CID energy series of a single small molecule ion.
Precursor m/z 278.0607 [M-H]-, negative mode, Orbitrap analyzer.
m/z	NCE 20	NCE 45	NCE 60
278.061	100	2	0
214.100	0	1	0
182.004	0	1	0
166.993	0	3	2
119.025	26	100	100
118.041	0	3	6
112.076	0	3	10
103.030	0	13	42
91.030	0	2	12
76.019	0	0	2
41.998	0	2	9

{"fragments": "103.030 C6H3N2-", "formula": "C12H13N3O3S", "smiles": "N#Cc1cncc(S(=O)(=O)NC(=O)C2CCCC2)c1"}
